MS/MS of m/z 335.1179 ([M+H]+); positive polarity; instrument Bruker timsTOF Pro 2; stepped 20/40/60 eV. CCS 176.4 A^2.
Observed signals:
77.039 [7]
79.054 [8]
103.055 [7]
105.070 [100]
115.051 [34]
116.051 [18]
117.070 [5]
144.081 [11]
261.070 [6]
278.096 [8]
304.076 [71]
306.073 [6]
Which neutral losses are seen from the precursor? CH5N (methylamine) to 304.076. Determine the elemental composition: C15H18N4O3S. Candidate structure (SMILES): c1ccc(C(C)Cc2nnc(SCC(=O)NC(=O)NC)o2)cc1.
